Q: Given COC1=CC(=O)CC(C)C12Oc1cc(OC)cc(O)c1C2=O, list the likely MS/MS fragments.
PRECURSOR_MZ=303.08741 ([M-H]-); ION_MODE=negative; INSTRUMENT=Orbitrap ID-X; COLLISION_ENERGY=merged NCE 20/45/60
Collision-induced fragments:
strong (>30%): 303.08567
medium (5-30%): 106.00600 190.02687 205.05001 257.04458 288.06272
weak (<5%): 65.00314 122.00084 134.00089 149.02434 151.00350 165.01911 178.02682 218.05777 229.04982 273.03930
